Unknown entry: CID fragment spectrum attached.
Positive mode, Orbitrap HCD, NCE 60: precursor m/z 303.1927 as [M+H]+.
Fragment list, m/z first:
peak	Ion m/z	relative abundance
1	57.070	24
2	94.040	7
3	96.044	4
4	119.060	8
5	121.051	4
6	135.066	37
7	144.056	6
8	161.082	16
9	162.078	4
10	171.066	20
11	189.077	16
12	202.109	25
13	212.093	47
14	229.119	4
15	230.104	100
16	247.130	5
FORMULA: C15H22N6O
SMILES: Cc1nnc2c(N3CCC(C(=O)NC(C)(C)C)C3)nccn12
